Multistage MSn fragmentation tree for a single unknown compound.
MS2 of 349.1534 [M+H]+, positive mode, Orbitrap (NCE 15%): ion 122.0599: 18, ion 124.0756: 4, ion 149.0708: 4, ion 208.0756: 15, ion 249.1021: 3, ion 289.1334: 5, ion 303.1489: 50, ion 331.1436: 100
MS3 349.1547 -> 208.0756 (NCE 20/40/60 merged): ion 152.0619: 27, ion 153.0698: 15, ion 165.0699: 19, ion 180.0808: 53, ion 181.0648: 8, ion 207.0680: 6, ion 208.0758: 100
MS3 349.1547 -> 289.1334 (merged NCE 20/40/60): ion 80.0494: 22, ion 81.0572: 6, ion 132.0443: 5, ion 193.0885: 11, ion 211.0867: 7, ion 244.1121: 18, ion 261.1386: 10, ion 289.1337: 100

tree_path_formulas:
C21H21N2O3+ -(C7H11NO2)-> C14H10NO+
C21H21N2O3+ -(C2H4O2)-> C19H17N2O+
{"formula": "C21H20N2O3", "smiles": "CC(=NNC(=O)C(O)(c1ccccc1)c1ccccc1)c1ccc(C)o1"}
